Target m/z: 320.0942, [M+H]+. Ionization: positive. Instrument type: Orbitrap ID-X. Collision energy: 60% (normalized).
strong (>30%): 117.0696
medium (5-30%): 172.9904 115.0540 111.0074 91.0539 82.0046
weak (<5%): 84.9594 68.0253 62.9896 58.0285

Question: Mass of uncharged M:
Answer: 319.0878
Question: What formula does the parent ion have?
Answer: C16H18NO4S+
Question: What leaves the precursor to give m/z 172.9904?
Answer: C10H13N
Question: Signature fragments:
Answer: 91.0539 = benzyl/tropylium
Question: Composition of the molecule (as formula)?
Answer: C16H17NO4S
Question: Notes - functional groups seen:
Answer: amide; benzene ring; furan
Question: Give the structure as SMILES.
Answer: CN(C(=O)c1ccc(S(C)(=O)=O)o1)C1CCc2ccccc21
